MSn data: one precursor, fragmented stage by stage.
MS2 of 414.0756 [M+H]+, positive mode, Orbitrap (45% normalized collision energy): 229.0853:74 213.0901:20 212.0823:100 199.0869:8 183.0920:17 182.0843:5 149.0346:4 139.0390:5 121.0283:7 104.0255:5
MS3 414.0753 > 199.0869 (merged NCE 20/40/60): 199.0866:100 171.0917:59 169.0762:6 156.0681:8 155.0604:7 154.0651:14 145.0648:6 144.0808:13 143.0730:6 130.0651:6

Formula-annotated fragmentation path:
C19H16N3O6S+ -(C7H5NO5S)-> C12H11N2O+
formula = C19H15N3O6S
name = Alofanib
smiles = Cc1cc([N+](=O)[O-])c(NS(=O)(=O)c2cccc(C(=O)O)c2)cc1-c1cccnc1
